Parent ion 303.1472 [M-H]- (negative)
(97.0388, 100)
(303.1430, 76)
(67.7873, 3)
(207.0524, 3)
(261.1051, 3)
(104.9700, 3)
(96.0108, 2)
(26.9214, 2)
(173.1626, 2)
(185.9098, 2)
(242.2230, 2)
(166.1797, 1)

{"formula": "C15H20N4O3", "fragments": "97.0388 C4H5N2O-", "groups": "amide; piperidine; pyrrolidine", "smiles": "Cc1nonc1CC(=O)NC1C2CN(C(=O)C3(C)CC3)CC21", "instrument": "Bruker timsTOF Pro 2", "collision_energy": "20 eV", "ccs": "200.0"}
